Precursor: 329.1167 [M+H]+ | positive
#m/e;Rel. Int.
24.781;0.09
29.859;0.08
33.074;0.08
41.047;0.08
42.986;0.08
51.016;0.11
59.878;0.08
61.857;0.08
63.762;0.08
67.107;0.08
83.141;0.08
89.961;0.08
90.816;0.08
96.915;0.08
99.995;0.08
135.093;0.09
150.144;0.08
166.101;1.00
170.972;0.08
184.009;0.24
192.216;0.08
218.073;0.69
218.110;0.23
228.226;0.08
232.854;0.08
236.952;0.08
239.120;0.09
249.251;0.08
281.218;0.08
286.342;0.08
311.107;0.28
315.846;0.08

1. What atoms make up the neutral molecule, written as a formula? C14H20N2O5S
2. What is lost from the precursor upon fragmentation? H2O (water) to 311.107
3. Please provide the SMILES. CC(C)CN(CCC(=O)O)C(=O)c1ccc(S(N)(=O)=O)cc1
4. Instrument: Bruker timsTOF Pro 2
5. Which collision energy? stepped 20/40/60 eV
6. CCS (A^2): 196.4
